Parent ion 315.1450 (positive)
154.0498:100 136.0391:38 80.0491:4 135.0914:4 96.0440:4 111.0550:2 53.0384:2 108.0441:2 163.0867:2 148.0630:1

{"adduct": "[M+H]+", "neutral_mass": "314.1379", "candidate_formulas": "C12H23FO8 (+0.1 ppm), C16H18N4O3 (-0.5 ppm), C13H22ClF3N2O (+1.4 ppm), C11H19ClN8O (+2.2 ppm), C10H19N8O2P (+2.8 ppm); 21 CHNOPSFCl formulas within 5 ppm", "formula": "C16H18N4O3", "precursor_ion": "C16H19N4O3+", "fragments": "136.0391 C7H6NO2+; 135.0914 C8H11N2+; 96.0440 C5H6NO+; 80.0491 C5H6N+", "smiles": "Cc1ccc(OC2CCN(C(=O)c3cccn(C)c3=O)C2)nn1", "instrument": "Orbitrap ID-X", "collision_energy": "NCE 60%"}
